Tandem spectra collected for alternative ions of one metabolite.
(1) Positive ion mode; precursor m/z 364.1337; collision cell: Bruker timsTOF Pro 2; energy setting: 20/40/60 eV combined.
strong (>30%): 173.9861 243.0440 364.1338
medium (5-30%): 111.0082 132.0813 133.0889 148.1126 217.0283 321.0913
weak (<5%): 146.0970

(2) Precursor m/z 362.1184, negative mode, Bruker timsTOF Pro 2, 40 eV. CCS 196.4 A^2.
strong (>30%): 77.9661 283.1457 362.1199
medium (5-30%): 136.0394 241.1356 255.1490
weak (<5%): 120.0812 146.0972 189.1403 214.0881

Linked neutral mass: 363.1264 from 364.1337 as [M+H]+, 363.1257 from 362.1184 as [M-H]-
FORMULA	C17H21N3O4S
FRAGMENTS	from the [M+H]+ precursor, 321.0913 C15H17N2O4S+; 173.9861 C5H4NO4S+; 148.1126 C10H14N+; 133.0889 C9H11N+; 132.0813 C9H10N+
SMILES	Cc1cccc(N2CCN(C(=O)c3ccc(S(N)(=O)=O)o3)CC2)c1C
